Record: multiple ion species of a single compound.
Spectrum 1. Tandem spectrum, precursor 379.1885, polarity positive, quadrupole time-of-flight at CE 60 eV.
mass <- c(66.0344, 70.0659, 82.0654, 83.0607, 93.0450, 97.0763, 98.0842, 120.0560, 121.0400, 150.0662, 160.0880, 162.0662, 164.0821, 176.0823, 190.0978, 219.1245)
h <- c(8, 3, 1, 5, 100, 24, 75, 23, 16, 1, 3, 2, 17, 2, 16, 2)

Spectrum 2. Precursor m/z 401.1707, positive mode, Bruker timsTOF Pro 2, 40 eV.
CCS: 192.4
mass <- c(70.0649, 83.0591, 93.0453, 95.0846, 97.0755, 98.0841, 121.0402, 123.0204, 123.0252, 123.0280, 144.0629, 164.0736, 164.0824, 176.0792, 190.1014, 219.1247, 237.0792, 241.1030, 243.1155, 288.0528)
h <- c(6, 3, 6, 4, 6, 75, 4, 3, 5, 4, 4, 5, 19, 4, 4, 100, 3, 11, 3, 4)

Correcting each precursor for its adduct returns 378.1812 from 379.1885 as [M+H]+; 378.1815 from 401.1707 as [M+Na]+.
- Which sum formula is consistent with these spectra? C20H22N6O2
- What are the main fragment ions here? from the [M+H]+ precursor, 164.0821 C8H10N3O+; 120.0560 C6H6N3+; 98.0842 C5H10N2+; 97.0763 C5H9N2+; 93.0450 C5H5N2+
- SMILES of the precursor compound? c1(-c2noc(CN3CCN(C(=O)c4cnc(C)cn4)CC3)n2)ccc(C)cc1
